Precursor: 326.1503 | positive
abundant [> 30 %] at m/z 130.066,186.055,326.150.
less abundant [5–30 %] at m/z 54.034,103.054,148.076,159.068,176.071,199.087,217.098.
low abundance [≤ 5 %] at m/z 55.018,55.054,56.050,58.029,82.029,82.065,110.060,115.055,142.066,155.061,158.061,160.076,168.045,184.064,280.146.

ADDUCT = [M+H]+
NEUTRAL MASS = 325.1426
FORMULA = C18H19N3O3
PRECURSOR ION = C18H20N3O3+
FRAGMENTS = 199.087 C12H11N2O+; 186.055 C11H8NO2+; 130.066 C9H8N+
GROUPS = amide, benzene ring, pyridine
SMILES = CCc1nocc1CN(C)C(=O)c1ccc2c(C)cc(=O)[nH]c2c1
INSTRUMENT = Orbitrap ID-X
COLLISION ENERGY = merged NCE 20/30/60
